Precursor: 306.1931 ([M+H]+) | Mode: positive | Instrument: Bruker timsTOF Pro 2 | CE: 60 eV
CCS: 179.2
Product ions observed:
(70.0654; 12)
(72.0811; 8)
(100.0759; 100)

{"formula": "C15H23N5O2", "precursor_ion": "C15H24N5O2+", "fragments": "100.0759 C5H10NO+, 72.0811 C4H10N+, 70.0654 C4H8N+", "smiles": "Cc1ccnc(N2CCN(C(=O)CN3CCOCC3)CC2)n1", "name": "1-[4-(4-methylpyrimidin-2-yl)piperazin-1-yl]-2-(morpholin-4-yl)ethan-1-one"}
